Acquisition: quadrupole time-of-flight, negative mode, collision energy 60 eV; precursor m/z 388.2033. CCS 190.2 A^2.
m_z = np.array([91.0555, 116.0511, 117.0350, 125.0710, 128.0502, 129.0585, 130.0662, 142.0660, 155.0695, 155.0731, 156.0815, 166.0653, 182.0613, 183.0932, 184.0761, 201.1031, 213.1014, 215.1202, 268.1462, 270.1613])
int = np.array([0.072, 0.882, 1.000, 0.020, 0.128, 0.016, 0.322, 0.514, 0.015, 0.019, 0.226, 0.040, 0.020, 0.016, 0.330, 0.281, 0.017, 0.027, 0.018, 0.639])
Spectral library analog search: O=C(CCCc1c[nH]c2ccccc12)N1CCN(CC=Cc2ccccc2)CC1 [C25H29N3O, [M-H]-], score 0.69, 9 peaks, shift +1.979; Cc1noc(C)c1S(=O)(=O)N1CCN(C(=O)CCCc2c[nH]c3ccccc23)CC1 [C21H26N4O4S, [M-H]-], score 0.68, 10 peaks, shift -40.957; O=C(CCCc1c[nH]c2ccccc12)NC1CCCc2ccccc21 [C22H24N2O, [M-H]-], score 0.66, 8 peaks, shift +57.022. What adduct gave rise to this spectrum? [M-H]-. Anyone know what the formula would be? C24H27N3O2. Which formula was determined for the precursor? C24H26N3O2-. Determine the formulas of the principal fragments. 270.1613 C16H20N3O-; 184.0761 C12H10NO-; 142.0660 C10H8N-; 117.0350 C8H5O-; 116.0511 C8H6N-. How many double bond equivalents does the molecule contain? 13. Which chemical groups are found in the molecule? amide, benzene ring, indole, piperazine. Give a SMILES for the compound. O=C(CCCc1c[nH]c2ccccc12)N1CCN(C(=O)Cc2ccccc2)CC1. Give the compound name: 4-(1H-indol-3-yl)-1-[4-(2-phenylacetyl)piperazin-1-yl]butan-1-one.
